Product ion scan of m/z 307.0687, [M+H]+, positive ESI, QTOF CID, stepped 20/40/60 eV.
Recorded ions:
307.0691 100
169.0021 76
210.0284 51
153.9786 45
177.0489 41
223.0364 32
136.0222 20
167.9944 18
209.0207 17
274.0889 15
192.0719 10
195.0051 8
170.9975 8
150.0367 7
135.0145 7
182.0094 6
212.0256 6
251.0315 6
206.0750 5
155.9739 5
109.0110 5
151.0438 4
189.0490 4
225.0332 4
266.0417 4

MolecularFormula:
C13H14N4OS2
Compound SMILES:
Cc1nc(SCc2nnc(C)o2)c2c(C)c(C)sc2n1
